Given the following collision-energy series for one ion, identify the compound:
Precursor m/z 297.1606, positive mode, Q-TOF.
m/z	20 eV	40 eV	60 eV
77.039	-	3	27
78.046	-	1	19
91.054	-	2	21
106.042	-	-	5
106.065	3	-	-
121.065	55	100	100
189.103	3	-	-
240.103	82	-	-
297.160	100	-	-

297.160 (C18H21N2O2+) is most intense at low collision energy but is overtaken by 121.065 (C8H9O+) at high collision energy.
adduct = [M+H]+
formula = C18H20N2O2
name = 4-{[(4-methoxyphenyl)methyl]amino}-N-(prop-2-en-1-yl)benzamide
smiles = C=CCNC(=O)c1ccc(NCc2ccc(OC)cc2)cc1
